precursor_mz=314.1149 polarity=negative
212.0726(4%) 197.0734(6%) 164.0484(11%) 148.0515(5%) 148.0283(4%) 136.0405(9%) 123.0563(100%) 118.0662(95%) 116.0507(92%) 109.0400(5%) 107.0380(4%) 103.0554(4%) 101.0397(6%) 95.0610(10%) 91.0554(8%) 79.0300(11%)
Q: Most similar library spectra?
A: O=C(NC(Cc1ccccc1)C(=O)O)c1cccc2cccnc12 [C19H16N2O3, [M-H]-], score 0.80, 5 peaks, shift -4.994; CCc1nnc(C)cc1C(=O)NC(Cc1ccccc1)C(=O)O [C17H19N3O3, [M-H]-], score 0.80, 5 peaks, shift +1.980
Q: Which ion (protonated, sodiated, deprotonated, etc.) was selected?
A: [M-H]-
Q: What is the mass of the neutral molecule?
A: 315.1219
Q: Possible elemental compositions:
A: C8H19ClFN7O3 (-0.1 ppm), C16H17N3O4 (+0.9 ppm), C11H20F3N3O2S (-2.1 ppm), C10H23Cl2N5O2 (-2.2 ppm), C14H22FN3S2 (-5.5 ppm); 44 CHNOPSFCl formulas within 10 ppm
Q: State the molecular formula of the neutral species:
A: C16H17N3O4
Q: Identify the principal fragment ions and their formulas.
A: 164.0484 C7H6N3O2-, 136.0405 C7H6NO2-, 123.0563 C6H7N2O-, 118.0662 C8H8N-, 116.0507 C8H6N-, 95.0610 C5H7N2-, 91.0554 C7H7-, 79.0300 C4H3N2-
Q: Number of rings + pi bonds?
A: 10
Q: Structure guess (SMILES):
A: Cc1n[nH]c(=O)c(C(=O)NC(Cc2ccccc2)C(=O)O)c1C
Q: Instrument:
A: Bruker timsTOF Pro 2
Q: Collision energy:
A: 60 eV
Q: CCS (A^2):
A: 173.1
